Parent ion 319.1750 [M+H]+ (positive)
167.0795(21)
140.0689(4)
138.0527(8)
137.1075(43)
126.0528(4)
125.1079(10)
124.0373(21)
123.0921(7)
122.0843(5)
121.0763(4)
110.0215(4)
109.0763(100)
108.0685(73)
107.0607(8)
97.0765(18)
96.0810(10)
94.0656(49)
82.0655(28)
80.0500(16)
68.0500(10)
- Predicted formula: C14H21F3N4O
- Structure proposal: CCn1nc(C)c(CN2CCN(CC(F)(F)F)C(=O)C2)c1C
- Instrument: Bruker timsTOF Pro 2
- CE: 60 eV
